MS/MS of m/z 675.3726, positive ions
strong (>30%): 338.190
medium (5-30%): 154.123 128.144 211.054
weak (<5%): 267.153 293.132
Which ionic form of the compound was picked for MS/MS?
[2M+H]+
Neutral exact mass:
337.1824
Chemical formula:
C17H27N3O2S
Main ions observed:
338.190 C17H28N3O2S+, 154.123 C9H16NO+, 128.144 C8H18N+
Compound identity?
N-[5-(ethylcarbamoyl)-2-methylthiophen-3-yl]-4-(propan-2-yl)piperidine-1-carboxamide
What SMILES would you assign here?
CCNC(=O)c1cc(NC(=O)N2CCC(C(C)C)CC2)c(C)s1
MS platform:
Bruker timsTOF Pro 2
Collision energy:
40 eV
Collision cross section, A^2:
259.9
